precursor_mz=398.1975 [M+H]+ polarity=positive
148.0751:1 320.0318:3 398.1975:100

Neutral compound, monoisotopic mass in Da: 397.1903. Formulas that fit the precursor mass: C24H23N5O (-0.1 ppm), C21H32FNOS2 (-1.8 ppm), C14H29F2N7S2 (+2.1 ppm), C14H32N5O4PS (-2.6 ppm), C14H29FN5O5P (+3.0 ppm); 36 CHNOPSFCl formulas within 5 ppm. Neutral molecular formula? C24H23N5O. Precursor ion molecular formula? C24H24N5O+. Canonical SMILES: Cc1ccccc1N1CCN(C(=O)c2ccc(-n3cnc4ccccc43)nc2)CC1. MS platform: Orbitrap ID-X. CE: 20% (normalized).
